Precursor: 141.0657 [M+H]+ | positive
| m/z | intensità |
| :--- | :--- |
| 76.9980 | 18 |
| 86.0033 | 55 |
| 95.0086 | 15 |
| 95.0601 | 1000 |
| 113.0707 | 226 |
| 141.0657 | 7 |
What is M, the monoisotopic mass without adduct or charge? 140.0586. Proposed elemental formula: C6H8N2O2. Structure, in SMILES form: c1(C)cc(CC(=O)O)n[nH]1. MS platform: Orbitrap ID-X. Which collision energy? NCE 30.
